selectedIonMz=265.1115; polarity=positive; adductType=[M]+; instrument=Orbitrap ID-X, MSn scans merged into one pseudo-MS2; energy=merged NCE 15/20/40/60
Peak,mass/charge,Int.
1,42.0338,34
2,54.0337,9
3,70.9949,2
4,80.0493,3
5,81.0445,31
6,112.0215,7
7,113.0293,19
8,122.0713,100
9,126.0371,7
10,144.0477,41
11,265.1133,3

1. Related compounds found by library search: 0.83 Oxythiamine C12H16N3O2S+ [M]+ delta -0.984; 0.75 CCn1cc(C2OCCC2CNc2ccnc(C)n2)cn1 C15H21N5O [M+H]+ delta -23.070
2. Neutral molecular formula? C12H17N4OS+
3. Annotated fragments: 144.0477 C6H10NOS+; 126.0371 C6H8NS+; 122.0713 C6H8N3+; 113.0293 C5H7NS+; 112.0215 C5H6NS+
4. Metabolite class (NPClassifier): Alkaloids > Nicotinic acid alkaloids > Pyridine alkaloids
5. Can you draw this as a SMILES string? Cc1ncc(C[n+]2csc(CCO)c2C)c(N)n1
6. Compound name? thiamine
